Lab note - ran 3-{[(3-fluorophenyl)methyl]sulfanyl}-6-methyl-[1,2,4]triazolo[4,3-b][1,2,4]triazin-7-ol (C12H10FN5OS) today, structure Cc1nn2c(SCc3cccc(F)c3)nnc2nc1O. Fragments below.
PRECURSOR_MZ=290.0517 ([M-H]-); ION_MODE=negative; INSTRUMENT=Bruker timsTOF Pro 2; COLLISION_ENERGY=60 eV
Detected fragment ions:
66.0097[11%]  83.9775[8%]  95.0298[6%](C6H4F-)  97.9816[5%]  109.0155[32%]  109.0179[8%]  139.9798[100%]  181.0058[4%](C5H3N5OS-)
